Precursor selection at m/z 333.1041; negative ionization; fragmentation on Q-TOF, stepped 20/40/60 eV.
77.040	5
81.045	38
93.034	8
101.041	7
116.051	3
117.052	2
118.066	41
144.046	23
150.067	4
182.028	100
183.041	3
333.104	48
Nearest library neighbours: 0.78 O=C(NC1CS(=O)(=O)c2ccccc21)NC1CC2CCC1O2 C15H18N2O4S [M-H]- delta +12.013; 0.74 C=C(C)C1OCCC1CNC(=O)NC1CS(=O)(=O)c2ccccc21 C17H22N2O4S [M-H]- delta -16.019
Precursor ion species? [M-H]-
Which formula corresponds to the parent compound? C15H18N4O3S
Structure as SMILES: Cc1cnn(CCNC(=O)NC2CS(=O)(=O)c3ccccc32)c1
Library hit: 1-(1,1-dioxo-2,3-dihydro-1lambda6-benzothiophen-3-yl)-3-[2-(4-methyl-1H-pyrazol-1-yl)ethyl]urea
